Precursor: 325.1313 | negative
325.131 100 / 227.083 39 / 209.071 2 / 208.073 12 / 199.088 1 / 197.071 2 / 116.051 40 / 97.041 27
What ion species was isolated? [M-H]-. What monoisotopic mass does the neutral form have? 326.1379. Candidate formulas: C11H24Cl2N6O (-0.9 ppm), C17H18N4O3 (+2.1 ppm), C13H22F3N2O2P (+4.5 ppm), C12H18F4N4O2 (+6.1 ppm); 45 CHNOPSFCl formulas within 10 ppm. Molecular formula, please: C17H18N4O3. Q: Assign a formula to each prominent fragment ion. 227.083 C13H11N2O2-; 208.073 C9H10N3O3-; 116.051 C8H6N-; 97.041 C4H5N2O-. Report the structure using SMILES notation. Cc1cc(C#N)ccc1C(=O)NC1COCC1Oc1cnn(C)c1. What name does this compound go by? 4-cyano-2-methyl-N-[(3S,4S)-4-[(1-methyl-1H-pyrazol-4-yl)oxy]oxolan-3-yl]benzamide. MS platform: Bruker timsTOF Pro 2. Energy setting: stepped 20/40/60 eV. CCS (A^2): 175.4.
